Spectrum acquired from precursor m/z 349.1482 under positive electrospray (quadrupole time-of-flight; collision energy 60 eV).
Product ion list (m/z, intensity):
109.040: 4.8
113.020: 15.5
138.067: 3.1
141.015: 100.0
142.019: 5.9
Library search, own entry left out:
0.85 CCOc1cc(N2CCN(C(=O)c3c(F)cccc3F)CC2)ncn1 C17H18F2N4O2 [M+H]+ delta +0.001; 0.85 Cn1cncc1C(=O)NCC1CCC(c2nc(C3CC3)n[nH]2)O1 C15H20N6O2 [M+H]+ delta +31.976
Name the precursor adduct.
[M+H]+
Theoretical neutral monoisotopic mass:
348.1398
So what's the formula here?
C17H18F2N4O2
Loss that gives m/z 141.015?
C10H16N4O
What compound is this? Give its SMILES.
COc1ccnc(N2CCCN(C(=O)c3c(F)cccc3F)CC2)n1
